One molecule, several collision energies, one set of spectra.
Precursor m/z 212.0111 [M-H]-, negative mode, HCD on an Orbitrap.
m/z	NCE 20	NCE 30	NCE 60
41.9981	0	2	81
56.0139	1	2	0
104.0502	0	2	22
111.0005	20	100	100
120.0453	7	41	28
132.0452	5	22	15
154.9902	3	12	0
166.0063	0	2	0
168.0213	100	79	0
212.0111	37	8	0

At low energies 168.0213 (C8H7ClNO-) dominates the spectrum; 111.0005 (C6H4Cl-) does so at high energies.
Label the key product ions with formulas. 168.0213 C8H7ClNO-; 132.0452 C8H6NO-; 120.0453 C7H6NO-; 111.0005 C6H4Cl-; 104.0502 C7H6N-; 41.9981 CNO-
So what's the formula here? C9H8ClNO3
Chemical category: Organic acids and derivatives / Carboxylic acids and derivatives
Translate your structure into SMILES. O=C(O)CNC(=O)c1ccc(Cl)cc1
